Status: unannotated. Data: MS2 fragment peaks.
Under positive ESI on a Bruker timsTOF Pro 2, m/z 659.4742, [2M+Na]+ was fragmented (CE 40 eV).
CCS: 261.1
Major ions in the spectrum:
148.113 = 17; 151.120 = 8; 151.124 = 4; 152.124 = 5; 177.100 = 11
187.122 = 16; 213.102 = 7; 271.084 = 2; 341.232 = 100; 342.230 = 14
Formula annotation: C18H30N4O
SMILES: Cc1ccc(CNC(=O)NC2CCC(N(C)C)C2)c(N(C)C)c1
